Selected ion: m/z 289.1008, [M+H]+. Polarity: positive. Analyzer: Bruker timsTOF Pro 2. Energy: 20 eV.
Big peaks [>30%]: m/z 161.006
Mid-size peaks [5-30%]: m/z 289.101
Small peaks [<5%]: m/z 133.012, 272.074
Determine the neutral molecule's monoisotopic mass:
288.0932
Possible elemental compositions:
C15H16N2O2S (+1.0 ppm), C14H18ClFO3 (+2.3 ppm), C10H17ClN6S (+3.9 ppm); 44 CHNOPSFCl formulas within 10 ppm
What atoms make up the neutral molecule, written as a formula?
C15H16N2O2S
Which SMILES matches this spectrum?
NC(=O)C1CCN(C(=O)c2ccc3sccc3c2)CC1
